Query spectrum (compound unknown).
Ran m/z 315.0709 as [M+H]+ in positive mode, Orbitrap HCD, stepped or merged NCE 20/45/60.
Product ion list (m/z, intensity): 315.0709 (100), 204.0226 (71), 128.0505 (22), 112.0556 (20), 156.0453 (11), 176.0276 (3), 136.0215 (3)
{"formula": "C15H11FN4OS", "rdbe": "12", "groups": "amide; pyridine; thiazole; aryl fluoride", "smiles": "O=C(Nc1nc(-c2cccnc2)cs1)c1cc(C)c(F)cn1"}
